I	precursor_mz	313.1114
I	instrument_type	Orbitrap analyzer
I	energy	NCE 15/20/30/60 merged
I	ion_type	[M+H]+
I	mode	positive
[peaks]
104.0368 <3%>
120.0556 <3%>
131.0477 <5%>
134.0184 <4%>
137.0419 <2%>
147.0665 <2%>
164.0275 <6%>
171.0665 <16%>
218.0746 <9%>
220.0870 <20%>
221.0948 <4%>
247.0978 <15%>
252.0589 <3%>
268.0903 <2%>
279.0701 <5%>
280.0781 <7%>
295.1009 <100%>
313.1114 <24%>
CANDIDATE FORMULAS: C16H16N4OS (-1.1 ppm), C8H18ClFN8S (-2.1 ppm), C13H14F2N4O3 (+2.3 ppm), C11H16F4N4S (+3.0 ppm), C13H17FN4O2S (-4.8 ppm); 25 CHNOPSFCl formulas within 5 ppm
FORMULA: C16H16N4OS
PRECURSOR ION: C16H17N4OS+
GROUPS: alcohol; thioether; benzene ring; pyridine; pyrimidine
SMILES: CSc1ccc(C(O)CNc2ncnc3ncccc23)cc1
